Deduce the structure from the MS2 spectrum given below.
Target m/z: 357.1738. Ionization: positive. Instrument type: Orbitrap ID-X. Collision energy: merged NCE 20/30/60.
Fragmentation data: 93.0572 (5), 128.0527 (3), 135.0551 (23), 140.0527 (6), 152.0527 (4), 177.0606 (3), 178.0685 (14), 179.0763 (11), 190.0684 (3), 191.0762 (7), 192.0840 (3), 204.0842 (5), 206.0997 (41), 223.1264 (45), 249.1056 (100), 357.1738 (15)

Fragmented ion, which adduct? [M+H]+. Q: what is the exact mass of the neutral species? 356.1671. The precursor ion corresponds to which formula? C19H25N4OS+. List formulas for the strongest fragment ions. 249.1056 C13H17N2OS+; 223.1264 C12H19N2S+; 206.0997 C12H16NS+. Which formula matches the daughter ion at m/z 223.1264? C12H19N2S+. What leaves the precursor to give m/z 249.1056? C6H8N2. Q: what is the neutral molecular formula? C19H24N4OS. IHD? 10. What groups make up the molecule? urea, pyridine, piperidine, thiazole. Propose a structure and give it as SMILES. c12sc(C3CCN(C(=O)NCc4ccncc4)CC3)nc1CCCC2.
